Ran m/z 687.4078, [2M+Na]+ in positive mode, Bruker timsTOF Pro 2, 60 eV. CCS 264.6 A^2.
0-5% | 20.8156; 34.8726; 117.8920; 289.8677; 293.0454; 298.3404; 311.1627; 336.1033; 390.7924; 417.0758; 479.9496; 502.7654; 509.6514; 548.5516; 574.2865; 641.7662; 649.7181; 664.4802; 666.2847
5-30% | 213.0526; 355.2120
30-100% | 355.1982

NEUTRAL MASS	332.2100
FORMULA	C19H28N2O3
FRAGMENTS	213.0526 C11H10NaO3+
SMILES	COC(=O)c1ccccc1CCC(=O)N1CCCN(C(C)C)CC1
